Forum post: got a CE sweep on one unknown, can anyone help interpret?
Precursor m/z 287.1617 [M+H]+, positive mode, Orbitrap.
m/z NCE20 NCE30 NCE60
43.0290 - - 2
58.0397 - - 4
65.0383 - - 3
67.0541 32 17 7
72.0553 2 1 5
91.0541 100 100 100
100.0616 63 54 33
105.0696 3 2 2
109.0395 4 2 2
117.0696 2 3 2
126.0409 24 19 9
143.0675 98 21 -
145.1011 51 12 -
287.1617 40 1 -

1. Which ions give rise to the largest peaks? 145.1011 C11H13+; 143.0675 C3H7N6O+; 126.0409 C3H4N5O+; 100.0616 C2H6N5+; 91.0541 C7H7+; 67.0541 C5H7+
2. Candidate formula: C14H18N6O
3. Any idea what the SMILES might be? c1(C2CC(CNC(=O)Nc3nnn(C)n3)C2)ccccc1
